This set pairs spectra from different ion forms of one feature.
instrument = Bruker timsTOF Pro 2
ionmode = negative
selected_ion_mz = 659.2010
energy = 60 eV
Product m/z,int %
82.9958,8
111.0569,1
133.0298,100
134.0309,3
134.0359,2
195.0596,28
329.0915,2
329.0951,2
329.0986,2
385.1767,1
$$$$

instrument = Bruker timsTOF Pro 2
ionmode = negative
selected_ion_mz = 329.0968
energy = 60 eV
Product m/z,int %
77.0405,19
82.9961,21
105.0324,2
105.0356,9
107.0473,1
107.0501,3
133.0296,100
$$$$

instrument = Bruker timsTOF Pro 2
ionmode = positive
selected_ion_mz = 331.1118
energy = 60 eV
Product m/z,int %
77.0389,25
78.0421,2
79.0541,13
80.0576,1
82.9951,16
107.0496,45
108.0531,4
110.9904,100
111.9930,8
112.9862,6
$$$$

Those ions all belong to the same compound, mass 330.1041 from 659.2010 as [2M-H]-; 330.1041 from 329.0968 as [M-H]-; 330.1045 from 331.1118 as [M+H]+.
- What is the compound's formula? C17H18N2O3S
- Fragment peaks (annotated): from the [M+H]+ precursor, 110.9904 C5H3OS+; 107.0496 C7H7O+; 82.9951 C4H3S+; 79.0541 C6H7+; 77.0389 C6H5+
- Which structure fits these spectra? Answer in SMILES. O=C(Cc1ccccc1O)N1CCN(C(=O)c2ccsc2)CC1
